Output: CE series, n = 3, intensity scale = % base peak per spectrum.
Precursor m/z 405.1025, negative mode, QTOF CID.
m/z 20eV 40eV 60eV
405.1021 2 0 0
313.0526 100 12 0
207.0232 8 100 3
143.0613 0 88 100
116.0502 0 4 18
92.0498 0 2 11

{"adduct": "[M-H]-", "fragments": "207.0232 C9H7N2O2S-, 143.0613 C9H7N2-, 92.0498 C6H6N-", "formula": "C21H18N4O3S", "smiles": "O=S(=O)(Nc1ccc(OCc2ccncc2)cc1)c1cnn(-c2ccccc2)c1"}
